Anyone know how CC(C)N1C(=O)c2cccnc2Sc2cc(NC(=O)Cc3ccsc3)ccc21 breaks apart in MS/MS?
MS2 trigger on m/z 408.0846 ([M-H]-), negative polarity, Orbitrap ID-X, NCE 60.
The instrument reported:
mz: [41.998, 268.018, 241.031, 207.043, 250.097, 122.990, 201.012, 208.050]
int: [100, 72, 41, 27, 18, 15, 14, 7]
